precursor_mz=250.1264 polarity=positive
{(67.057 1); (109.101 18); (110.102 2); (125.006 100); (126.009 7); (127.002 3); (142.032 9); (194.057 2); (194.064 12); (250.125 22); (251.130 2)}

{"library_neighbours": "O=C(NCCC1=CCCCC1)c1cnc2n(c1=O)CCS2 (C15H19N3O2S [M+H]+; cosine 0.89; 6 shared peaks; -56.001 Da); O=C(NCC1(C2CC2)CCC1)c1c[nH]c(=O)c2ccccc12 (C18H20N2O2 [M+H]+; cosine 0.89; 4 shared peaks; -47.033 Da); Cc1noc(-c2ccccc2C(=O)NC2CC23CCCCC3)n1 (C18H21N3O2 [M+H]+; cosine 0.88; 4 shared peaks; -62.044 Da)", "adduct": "[M+H-H2O]+", "formula": "C14H21NO2S", "fragments": "194.064 C10H12NOS+, 142.032 C6H8NOS+, 125.006 C6H5OS+, 109.101 C8H13+", "smiles": "C1(NC(=O)c2ccc(C)s2)CC(C)(C)OC1(C)C", "name": "5-methyl-N-(2,2,5,5-tetramethyloxolan-3-yl)thiophene-2-carboxamide", "instrument": "Bruker timsTOF Pro 2", "collision_energy": "20 eV", "ccs": "157.6"}
